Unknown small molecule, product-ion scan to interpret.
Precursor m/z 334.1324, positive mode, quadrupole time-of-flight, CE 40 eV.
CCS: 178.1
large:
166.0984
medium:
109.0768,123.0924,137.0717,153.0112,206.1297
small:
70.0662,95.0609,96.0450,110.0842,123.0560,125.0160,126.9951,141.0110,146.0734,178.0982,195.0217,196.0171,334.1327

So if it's [M+H]+, the molecule itself is 334.1324 - 1.0073 = 333.1251 Da.
Taking C17H20ClN3O2 from the 59 candidates at 10 ppm (+2.2 ppm error, RDBE 9).
Diagnostic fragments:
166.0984 C8H12N3O+, loss of C9H9ClO
153.0112 C8H6ClO+, loss of C9H15N3O
137.0717 C7H9N2O+, loss of C10H12ClNO
125.0160 C7H6Cl+, loss of C10H15N3O2; chlorobenzyl
109.0768 C6H9N2+, loss of C11H12ClNO2
Explained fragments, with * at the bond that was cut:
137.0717 *C(=O)c1cc(CC)nn1C
109.0768 *c1cc(CC)nn1C
Our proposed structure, CCc1cc(C(=O)N2CCC(Oc3ccccc3Cl)C2)n(C)n1, matches the formula C17H20ClN3O2.
